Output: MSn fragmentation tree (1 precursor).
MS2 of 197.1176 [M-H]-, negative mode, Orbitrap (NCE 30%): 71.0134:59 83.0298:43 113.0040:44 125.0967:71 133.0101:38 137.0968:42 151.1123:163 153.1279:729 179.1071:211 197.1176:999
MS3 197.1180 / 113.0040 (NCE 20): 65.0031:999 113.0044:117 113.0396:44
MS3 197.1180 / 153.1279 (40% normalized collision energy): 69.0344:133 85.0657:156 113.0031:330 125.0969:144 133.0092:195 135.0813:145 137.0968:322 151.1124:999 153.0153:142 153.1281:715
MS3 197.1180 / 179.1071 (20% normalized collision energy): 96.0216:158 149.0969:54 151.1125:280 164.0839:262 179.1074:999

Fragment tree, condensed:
C11H17O3-, minus CO2 gives C10H17O-
C11H17O3-, minus H2O gives C11H15O2-
{"formula": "C11H18O3", "smiles": "O=C(O)C1CC(O)(C2CCCCC2)C1"}
